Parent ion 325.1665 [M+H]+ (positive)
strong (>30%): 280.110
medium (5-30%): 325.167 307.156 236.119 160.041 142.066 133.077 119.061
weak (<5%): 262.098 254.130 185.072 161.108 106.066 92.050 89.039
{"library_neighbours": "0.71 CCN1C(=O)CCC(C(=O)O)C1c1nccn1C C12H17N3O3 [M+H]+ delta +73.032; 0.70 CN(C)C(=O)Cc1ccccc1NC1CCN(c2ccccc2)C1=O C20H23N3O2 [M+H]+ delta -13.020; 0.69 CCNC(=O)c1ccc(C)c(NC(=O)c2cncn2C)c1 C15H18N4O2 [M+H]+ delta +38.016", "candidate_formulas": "C18H20N4O2 (+1.8 ppm), C10H21F5N4O2 (+2.3 ppm), C14H25FO7 (+2.4 ppm), C15H26F2O3S (+6.6 ppm), C16H19F3N4 (+9.4 ppm); 33 CHNOPSFCl formulas within 10 ppm", "formula": "C18H20N4O2", "fragments": "307.156 C18H19N4O+; 280.110 C16H14N3O2+; 236.119 C15H14N3+; 133.077 C8H9N2+; 119.061 C7H7N2+", "rdbe": "11", "smiles": "CCNC(=O)c1ccc(C)c(NC(=O)c2ccnc(C3CC3)n2)c1", "instrument": "Bruker timsTOF Pro 2", "collision_energy": "stepped 20/40/60 eV", "ccs": "186.2"}
